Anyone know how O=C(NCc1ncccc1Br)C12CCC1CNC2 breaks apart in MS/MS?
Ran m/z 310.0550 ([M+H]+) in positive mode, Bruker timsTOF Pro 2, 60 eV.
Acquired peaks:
M/Z          I(rel) %     label
67.0546      8            C5H7+
68.0504      14           C4H6N+
69.0706      6            C5H9+
77.0393      27           C6H5+
79.0547      22           C6H7+
80.0501      35           C5H6N+
81.0577      34           C5H7N+
90.0345      20           C6H4N+
91.0417      31           C6H5N+
94.0655      92           C6H8N+
96.0811      100          C6H10N+
169.9598     72           C6H5BrN+
Collision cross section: 168.2
